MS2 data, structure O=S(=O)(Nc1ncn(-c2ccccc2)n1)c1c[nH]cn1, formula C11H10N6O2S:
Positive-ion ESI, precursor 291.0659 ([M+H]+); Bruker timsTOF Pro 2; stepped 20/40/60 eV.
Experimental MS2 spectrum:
(291.0665 52) (C11H11N6O2S+)
(161.0828 100) (C8H9N4+)
(160.0751 31)
(133.0639 9)
(130.9914 17) (C3H3N2O2S+)
(119.0607 7)
(91.0417 26)
(77.0386 6) (C6H5+)
Ion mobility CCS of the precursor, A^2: 164.3
